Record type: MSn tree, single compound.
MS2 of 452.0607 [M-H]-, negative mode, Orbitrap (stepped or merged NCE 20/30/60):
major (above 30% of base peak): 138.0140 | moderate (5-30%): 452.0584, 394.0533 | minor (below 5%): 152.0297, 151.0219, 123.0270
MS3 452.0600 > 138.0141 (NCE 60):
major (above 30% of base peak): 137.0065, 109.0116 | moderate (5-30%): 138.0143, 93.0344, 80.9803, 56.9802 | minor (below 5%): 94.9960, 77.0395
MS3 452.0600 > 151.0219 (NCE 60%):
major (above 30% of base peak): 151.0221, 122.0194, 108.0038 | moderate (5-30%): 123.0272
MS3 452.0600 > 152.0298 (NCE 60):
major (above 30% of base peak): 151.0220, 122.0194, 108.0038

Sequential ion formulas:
C21H17F3NO3S2- -(C14H11F3NO2S)-> C7H6OS-
C21H17F3NO3S2- -(C13H10F3NO2S)-> C8H7OS-
C21H17F3NO3S2- -(C13H9F3NO2S)-> C8H8OS-
Neutral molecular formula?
C21H18F3NO3S2
Predicted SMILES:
FC(F)(F)c1ccc(-c2nc(C)c(CSc3ccc(OCC(=O)O)c(C)c3)s2)cc1
